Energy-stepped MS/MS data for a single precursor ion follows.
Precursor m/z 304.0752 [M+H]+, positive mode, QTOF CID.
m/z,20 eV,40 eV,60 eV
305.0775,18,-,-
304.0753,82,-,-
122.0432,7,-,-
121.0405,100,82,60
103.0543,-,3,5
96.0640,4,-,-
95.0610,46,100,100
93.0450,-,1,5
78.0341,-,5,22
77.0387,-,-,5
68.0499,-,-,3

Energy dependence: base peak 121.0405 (C6H5N2O+) at low CE -> 95.0610 (C5H7N2+) at high CE.
Q: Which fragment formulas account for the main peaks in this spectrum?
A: 121.0405 C6H5N2O+; 95.0610 C5H7N2+; 78.0341 C5H4N+
Q: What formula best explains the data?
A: C14H13N3O3S
Q: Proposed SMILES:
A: c1cc(NC(=O)NC2CS(=O)(=O)c3ccccc32)ccn1
